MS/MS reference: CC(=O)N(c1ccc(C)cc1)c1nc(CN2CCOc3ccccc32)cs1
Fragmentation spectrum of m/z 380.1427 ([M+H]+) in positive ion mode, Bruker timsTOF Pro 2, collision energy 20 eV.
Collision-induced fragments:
132.0810[0.04];172.0760[0.08];203.0639[0.16]
245.0748[0.80];247.0740[0.06];338.1322[0.25]
340.1324[0.02];380.1435[1.00]
